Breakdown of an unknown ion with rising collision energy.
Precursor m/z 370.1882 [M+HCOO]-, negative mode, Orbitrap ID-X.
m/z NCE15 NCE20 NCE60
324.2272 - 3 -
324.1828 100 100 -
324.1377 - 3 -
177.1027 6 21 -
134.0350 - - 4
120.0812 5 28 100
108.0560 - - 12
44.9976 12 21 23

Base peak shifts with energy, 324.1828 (C18H22N5O-) first, then 120.0812 (C8H10N-) at the top of the ramp.
Fragments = 324.1828 C18H22N5O-; 177.1027 C10H13N2O-; 120.0812 C8H10N-; 108.0560 C5H6N3-
Formula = C18H23N5O
Smiles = N(C)(C(=O)Nc1cc(C)cc(C)c1)C1CN(c2ccc(C)nn2)C1
